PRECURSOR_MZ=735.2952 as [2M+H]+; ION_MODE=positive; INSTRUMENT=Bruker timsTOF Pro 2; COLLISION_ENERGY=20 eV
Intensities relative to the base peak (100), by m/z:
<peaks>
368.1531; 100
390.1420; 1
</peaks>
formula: C19H18FN5O2
